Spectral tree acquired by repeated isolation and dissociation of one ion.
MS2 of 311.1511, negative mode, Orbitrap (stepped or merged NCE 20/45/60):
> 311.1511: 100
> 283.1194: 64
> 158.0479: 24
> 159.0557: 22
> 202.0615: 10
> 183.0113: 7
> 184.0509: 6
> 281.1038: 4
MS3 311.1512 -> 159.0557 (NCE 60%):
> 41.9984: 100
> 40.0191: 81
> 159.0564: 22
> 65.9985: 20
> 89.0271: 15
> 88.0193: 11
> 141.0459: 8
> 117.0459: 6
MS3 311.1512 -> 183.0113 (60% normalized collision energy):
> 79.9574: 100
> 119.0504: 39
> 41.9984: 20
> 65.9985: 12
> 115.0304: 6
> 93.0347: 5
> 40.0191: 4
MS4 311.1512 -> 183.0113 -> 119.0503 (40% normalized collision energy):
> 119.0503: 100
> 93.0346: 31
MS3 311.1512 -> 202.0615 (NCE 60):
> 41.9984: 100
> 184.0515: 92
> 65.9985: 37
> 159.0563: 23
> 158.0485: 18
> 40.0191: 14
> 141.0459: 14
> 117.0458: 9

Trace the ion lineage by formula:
C17H19N4O2- -(C8H12N2O)-> C9H7N2O-
C17H19N4O2- -(C7H11N)-> C10H8N3O2-
ADDUCT	[M-H]-
FORMULA	C17H20N4O2
SMILES	Cc1nc2cc(C(=O)NC3CCNC34CCC4)ccc2c(=O)[nH]1
